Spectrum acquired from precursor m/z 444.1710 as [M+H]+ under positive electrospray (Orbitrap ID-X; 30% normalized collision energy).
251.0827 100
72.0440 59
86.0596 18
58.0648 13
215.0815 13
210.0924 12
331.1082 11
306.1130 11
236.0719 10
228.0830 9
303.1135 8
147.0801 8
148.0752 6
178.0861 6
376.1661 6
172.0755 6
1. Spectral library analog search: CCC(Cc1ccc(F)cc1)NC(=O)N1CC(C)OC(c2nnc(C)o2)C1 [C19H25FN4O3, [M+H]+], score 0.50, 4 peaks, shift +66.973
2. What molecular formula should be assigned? C23H23F2N3O4
3. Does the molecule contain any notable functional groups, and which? amide, methoxy, benzene ring
4. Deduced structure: COc1cccc(C2(c3noc(C(F)(F)c4ccccc4OCC(=O)N(C)C)n3)CC2)c1
